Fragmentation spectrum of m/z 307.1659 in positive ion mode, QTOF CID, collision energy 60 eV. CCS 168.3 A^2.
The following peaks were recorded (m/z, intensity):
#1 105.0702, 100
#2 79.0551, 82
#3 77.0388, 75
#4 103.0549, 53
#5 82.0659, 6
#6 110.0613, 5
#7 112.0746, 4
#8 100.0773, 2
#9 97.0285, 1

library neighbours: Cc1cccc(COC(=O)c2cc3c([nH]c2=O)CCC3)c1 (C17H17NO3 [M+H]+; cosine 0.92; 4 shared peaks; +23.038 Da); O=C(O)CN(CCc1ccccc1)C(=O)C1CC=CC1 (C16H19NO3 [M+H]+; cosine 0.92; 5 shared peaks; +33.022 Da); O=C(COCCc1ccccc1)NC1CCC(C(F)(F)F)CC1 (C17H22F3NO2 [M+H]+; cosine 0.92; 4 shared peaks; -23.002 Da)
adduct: [M+H]+
neutral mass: 306.1580
candidate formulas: C9H22N8O2S (-0.1 ppm), C16H22N2O4 (+2.2 ppm), C17H18N6 (-2.2 ppm), C11H20F2N6O2 (-9.7 ppm); 24 CHNOPSFCl formulas within 10 ppm
formula: C16H22N2O4
groups: amide; alcohol; benzene ring; piperidine
smiles: NC(=O)C1(O)CCCN(C(=O)COCCc2ccccc2)C1
